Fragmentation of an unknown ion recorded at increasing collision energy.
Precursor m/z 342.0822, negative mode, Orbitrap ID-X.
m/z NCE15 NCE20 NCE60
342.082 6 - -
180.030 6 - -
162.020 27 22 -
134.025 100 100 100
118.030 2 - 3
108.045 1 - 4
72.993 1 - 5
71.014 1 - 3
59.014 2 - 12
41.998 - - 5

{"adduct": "[M-H]-", "formula": "C14H17NO9", "class": "Organic oxygen compounds > Organooxygen compounds > Carbohydrates and carbohydrate conjugates", "smiles": "O=C1C(OC2OC(CO)C(O)C(O)C2O)Oc2ccccc2N1O", "name": "DIBOA beta-D-glucoside"}
